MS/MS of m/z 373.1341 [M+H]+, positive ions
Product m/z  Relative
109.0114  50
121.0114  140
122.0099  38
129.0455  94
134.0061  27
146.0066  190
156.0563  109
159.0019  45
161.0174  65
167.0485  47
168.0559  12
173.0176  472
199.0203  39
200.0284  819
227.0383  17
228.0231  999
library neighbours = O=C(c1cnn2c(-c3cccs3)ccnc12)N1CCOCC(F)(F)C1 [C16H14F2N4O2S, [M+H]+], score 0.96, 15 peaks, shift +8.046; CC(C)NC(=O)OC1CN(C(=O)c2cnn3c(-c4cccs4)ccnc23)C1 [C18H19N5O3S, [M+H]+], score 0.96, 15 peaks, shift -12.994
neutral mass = 372.1256
formula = C18H20N4O3S
smiles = CCC(CC)(NC(=O)c1cnn2c(-c3cccs3)ccnc12)C(=O)OC
instrument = Bruker timsTOF Pro 2
collision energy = 60 eV
ccs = 185.0
